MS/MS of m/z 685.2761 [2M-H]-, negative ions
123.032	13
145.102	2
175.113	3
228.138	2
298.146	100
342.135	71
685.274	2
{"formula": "C19H21NO5", "name": "5-({[4-(2-methylphenyl)oxan-4-yl]methyl}carbamoyl)furan-2-carboxylic acid", "smiles": "Cc1ccccc1C1(CNC(=O)c2ccc(C(=O)O)o2)CCOCC1", "instrument": "Bruker timsTOF Pro 2", "collision_energy": "20/40/60 eV combined", "ccs": "271.6"}
